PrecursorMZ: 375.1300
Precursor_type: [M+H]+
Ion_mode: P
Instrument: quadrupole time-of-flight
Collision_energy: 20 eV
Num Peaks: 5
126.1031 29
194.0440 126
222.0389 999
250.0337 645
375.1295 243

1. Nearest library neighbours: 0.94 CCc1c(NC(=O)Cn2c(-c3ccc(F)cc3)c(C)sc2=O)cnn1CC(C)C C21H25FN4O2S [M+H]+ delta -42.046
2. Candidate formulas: C10H24ClFN8S2 (-2.9 ppm), C18H19FN4O2S (+3.9 ppm), C22H21ClF2O (-5.8 ppm); 118 CHNOPSFCl formulas within 10 ppm
3. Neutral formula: C18H19FN4O2S
4. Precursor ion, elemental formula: C18H20FN4O2S+
5. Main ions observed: 250.0337 C12H9FNO2S+, 222.0389 C11H9FNOS+, 194.0440 C10H9FNS+
6. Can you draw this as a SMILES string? CCc1nn(C)cc1NC(=O)Cn1c(-c2ccc(F)cc2)c(C)sc1=O
